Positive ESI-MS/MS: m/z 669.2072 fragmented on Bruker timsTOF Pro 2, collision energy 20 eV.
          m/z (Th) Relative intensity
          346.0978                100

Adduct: [2M+Na]+
Neutral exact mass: 323.1081
Which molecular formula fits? C15H15F2N3O3
